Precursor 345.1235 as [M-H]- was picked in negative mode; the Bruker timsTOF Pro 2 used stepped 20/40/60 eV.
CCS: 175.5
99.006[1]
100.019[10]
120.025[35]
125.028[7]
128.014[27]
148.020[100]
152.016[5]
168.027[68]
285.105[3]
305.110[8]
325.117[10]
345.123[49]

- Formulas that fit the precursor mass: C16H18F4N2O2 (+1.0 ppm), C16H27ClN2S2 (+1.0 ppm), C15H23ClF4O2 (-4.3 ppm), C16H21F3N2OS (-5.5 ppm), C15H26Cl2F2O2 (+8.6 ppm); 76 CHNOPSFCl formulas within 10 ppm
- Give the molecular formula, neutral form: C16H18F4N2O2
- Interpreted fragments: 325.117 C16H16F3N2O2-, 305.110 C16H15F2N2O2-, 168.027 C8H4F2NO-, 152.016 C7H3FNO2-, 148.020 C8H3FNO-, 128.014 C8H2NO-, 125.028 C6H4FNO-, 120.025 C7H3FN-
- What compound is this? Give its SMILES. O=C(Nc1ccc(F)cc1OCC(F)(F)F)C1CC12CCNCC2
- Name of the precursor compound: N-[4-fluoro-2-(2,2,2-trifluoroethoxy)phenyl]-6-azaspiro[2.5]octane-1-carboxamide
